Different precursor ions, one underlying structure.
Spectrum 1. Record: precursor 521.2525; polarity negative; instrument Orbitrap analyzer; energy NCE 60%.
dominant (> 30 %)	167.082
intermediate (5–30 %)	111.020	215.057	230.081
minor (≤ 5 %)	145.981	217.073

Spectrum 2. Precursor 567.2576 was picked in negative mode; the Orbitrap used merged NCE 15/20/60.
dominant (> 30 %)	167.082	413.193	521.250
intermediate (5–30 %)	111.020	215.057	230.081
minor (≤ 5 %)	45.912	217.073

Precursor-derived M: 522.2598 from 521.2525 as [M-H]-, 522.2594 from 567.2576 as [M+HCOO]-.
{"formula": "C27H34N6O5", "fragments": "from the [M-H]- precursor, 215.057 C10H7N4O2-, 167.082 C8H11N2O2-", "smiles": "COc1cc2nc(N3CCN(C(=O)OCc4ccccc4)C(C(=O)NC(C)(C)C)C3)nc(N)c2cc1OC"}
